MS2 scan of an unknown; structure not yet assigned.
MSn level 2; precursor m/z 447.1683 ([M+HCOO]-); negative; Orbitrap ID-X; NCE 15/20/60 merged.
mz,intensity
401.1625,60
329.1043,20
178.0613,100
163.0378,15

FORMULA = C20H23FN4O4
SMILES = COCCCn1c(C(=O)Nc2ccc(C)c(F)c2)cc2c(=O)n(C)c(=O)n(C)c21
